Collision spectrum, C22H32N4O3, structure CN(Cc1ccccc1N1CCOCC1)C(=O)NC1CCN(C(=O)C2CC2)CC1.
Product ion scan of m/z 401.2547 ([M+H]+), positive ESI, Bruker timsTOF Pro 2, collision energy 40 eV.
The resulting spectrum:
{118.066, 3}(C8H8N+) {127.087, 5}(C6H11N2O+) {146.097, 13}(C10H12N+) {148.113, 11}(C10H14N+) {176.108, 100}(C11H14NO+) {195.113, 9}(C10H15N2O2+)
CCS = 199.0
